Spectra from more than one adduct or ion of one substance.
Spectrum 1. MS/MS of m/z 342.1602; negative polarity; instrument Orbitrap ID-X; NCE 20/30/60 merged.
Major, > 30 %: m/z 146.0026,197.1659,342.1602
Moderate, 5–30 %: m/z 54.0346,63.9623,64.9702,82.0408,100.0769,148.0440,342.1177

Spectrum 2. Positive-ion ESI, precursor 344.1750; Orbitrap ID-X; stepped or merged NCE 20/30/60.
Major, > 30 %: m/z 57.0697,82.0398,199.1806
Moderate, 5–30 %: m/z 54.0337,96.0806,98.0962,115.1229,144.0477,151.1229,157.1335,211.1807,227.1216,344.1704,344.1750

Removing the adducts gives 343.1675 from 342.1602 as [M-H]-, 343.1677 from 344.1750 as [M+H]+.
Q: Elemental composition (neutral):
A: C14H25N5O3S
Q: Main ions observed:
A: from the [M-H]- precursor, 197.1659 C11H21N2O-; 146.0026 C3H4N3O2S-; 82.0408 C3H4N3-; 64.9702 HO2S-; 54.0346 C3H4N-
Q: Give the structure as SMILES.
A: Cn1nncc1S(=O)(=O)N1CCCC(CNC(=O)C(C)(C)C)C1
